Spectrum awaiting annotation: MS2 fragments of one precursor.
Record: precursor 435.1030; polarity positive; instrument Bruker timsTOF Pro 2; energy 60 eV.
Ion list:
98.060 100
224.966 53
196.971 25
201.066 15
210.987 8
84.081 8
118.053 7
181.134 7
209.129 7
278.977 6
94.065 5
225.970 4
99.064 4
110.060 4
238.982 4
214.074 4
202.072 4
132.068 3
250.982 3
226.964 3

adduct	[M+H]+
formula	C19H23BrN4O3
smiles	O=C1CN(C(=O)C2CCCN(C(=O)N3CCCC3)C2)c2ccc(Br)cc2N1
name	7-bromo-4-[1-(pyrrolidine-1-carbonyl)piperidine-3-carbonyl]-1,2,3,4-tetrahydroquinoxalin-2-one
